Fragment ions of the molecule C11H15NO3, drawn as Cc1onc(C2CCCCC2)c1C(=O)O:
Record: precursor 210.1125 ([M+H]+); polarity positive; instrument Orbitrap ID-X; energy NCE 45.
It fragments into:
>30%: 55.0542 [C4H7+],150.0914 [C9H12NO+]
5-30%: 43.0178,68.0130 [C3H2NO+],79.0541,83.0854 [C6H11+],94.0650 [C6H8N+],105.0698,109.0284,110.0712,122.0963 [C8H12N+],210.1127 [C11H16NO3+]
<5%: 81.0697 [C6H9+],91.0541,95.0854,96.0445 [C5H6NO+],108.0809 [C7H10N+],174.0917 [C11H12NO+]
